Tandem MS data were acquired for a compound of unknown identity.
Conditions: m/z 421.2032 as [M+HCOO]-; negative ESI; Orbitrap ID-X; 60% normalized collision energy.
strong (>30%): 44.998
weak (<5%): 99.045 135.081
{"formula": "C22H29FO4", "smiles": "CC(=O)C1(O)CCC2C3CC(C)C4=CC(=O)C=CC4(C)C3(F)C(O)CC21C", "name": "fluorometholone"}
